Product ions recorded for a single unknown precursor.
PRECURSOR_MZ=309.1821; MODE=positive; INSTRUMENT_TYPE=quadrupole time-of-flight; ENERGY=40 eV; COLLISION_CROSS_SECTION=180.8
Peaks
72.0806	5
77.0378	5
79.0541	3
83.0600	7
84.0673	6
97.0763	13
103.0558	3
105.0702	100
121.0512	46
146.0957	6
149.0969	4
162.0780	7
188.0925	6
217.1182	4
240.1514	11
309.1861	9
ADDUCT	[M+H]+
FORMULA	C17H20N6
SMILES	c1ccc(CCN2CCN(c3ccc4nncn4n3)CC2)cc1
